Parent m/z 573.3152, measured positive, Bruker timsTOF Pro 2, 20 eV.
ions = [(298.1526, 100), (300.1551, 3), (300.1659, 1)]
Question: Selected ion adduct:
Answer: [2M+Na]+
Question: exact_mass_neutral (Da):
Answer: 275.1634
Question: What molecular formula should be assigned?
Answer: C15H21N3O2
Question: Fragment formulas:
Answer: 298.1526 C15H21N3NaO2+
